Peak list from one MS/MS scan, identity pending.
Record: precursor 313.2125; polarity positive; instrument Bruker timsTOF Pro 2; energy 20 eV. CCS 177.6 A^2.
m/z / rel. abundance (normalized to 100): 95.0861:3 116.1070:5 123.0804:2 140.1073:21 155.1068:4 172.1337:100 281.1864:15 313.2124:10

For [M+H]+ the neutral molecule weighs 313.2125 - 1.0073 = 312.2052.
Searched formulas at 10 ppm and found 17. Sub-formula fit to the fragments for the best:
C16H28N2O4 +1.0 ppm, 98%
C9H28N8O2S -1.2 ppm, 80%
C12H24N8O2 +9.6 ppm, 88%
Given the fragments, C16H28N2O4 is the most plausible formula (+1.0 ppm; RDBE 4).
Diagnostic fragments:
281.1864 C15H25N2O3+, loss of methanol (CH4O)
172.1337 C9H18NO2+, loss of C7H11NO2
155.1068 C9H15O2+, loss of C7H14N2O2
140.1073 C8H14NO+, loss of C8H15NO3
116.1070 C6H14NO+, loss of C10H15NO3
Pieces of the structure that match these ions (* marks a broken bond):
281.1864 *C(=O)C1CCCCCC1NC(=O)NC1CCC(O)CC1
172.1337 *NC1CCCCCC1C(=O)OC
155.1068 *C1CCCCCC1C(=O)OC
116.1070 *NC1CCC(O)CC1
Correct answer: COC(=O)C1CCCCCC1NC(=O)NC1CCC(O)CC1 with formula C16H28N2O4
Without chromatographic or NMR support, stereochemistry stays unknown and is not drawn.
